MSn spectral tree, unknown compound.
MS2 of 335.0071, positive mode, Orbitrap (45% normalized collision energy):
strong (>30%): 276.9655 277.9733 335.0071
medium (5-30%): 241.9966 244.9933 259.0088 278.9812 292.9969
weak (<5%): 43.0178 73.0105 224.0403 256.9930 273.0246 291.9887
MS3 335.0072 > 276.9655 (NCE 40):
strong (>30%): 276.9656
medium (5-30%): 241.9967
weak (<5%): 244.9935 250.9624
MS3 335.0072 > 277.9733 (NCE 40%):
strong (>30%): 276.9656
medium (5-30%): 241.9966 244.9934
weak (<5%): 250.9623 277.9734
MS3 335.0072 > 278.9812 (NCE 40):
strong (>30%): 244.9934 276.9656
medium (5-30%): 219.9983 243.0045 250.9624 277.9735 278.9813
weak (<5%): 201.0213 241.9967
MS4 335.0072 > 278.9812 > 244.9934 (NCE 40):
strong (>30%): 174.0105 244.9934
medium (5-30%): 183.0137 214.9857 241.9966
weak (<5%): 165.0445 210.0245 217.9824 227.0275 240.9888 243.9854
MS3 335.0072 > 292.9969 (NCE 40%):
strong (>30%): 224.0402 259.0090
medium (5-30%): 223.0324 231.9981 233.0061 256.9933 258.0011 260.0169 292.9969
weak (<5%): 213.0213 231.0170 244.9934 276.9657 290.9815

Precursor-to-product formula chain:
C15H12ClN2OS2+ -(C3H6O)-> C12H6ClN2S2+
C15H12ClN2OS2+ -(C3H4O)-> C12H8ClN2S2+ -(H2S)-> C12H6ClN2S+
C15H12ClN2OS2+ -(C2H2O)-> C13H10ClN2S2+
Question: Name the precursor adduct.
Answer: [M+H]+
Question: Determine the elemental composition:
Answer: C15H11ClN2OS2
Question: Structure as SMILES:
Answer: CC(=O)CSc1ncnc2scc(-c3ccc(Cl)cc3)c12
